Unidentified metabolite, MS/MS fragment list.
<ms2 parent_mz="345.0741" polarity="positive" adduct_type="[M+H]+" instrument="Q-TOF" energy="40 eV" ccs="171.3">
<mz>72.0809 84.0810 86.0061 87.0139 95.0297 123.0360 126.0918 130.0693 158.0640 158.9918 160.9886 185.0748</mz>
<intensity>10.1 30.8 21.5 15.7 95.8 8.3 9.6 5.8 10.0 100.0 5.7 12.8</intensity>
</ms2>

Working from [M+H]+: M = 345.0741 - 1.0073 = 344.0668 Da.
Filtering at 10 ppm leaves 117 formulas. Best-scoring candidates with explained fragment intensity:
C12H11F3N6OS +0.3 ppm, 100%
C14H17FN2O3S2 +1.0 ppm, 100%
C14H15ClF2N4S -1.7 ppm, 100%
C11H18F2N2O4S2 -2.3 ppm, 100%
In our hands C14H17FN2O3S2 and C12H11F3N6OS covered the product ions equally; we went with C14H17FN2O3S2 (+1.0 ppm, RDBE 7).
Fragment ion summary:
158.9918 C6H4FO2S+, loss of C8H14N2OS
95.0297 C6H4F+, loss of C8H14N2O3S2
87.0139 C3H5NS+, loss of C11H13FNO3S
86.0061 C3H4NS+, loss of C11H14FNO3S
84.0810 C5H10N+, loss of C9H8FNO3S2
Note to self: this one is O=C(C1CSCN1S(=O)(=O)c1ccc(F)cc1)N1CCCC1, C14H17FN2O3S2.
